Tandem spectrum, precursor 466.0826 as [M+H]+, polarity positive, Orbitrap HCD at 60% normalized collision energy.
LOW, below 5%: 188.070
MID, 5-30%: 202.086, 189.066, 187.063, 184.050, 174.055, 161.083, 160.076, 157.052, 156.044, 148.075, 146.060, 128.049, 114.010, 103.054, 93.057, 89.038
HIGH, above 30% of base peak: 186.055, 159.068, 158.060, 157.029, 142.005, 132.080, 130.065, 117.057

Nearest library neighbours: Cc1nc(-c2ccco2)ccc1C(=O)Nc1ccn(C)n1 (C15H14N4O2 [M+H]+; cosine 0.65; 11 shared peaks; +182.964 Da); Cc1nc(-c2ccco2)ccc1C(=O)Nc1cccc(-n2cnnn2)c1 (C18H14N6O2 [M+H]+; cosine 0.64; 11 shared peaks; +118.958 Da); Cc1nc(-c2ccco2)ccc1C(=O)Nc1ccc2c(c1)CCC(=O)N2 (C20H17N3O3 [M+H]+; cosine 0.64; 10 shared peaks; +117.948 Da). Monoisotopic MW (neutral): 465.0761. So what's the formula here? C20H20ClN3O6S. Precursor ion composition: C20H21ClN3O6S+. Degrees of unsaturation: 12. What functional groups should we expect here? amide, methoxy, aniline nitrogen, sulfonamide, benzene ring, aryl chloride. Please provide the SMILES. COc1ccc(Cl)cc1NS(=O)(=O)c1cc(-c2c(C)noc2NC(C)=O)ccc1OC. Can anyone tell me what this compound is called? N-(4-{3-[(5-CHLORO-2-METHOXYPHENYL)SULFAMOYL]-4-METHOXYPHENYL}-3-METHYL-1,2-OXAZOL-5-YL)ACETAMIDE.
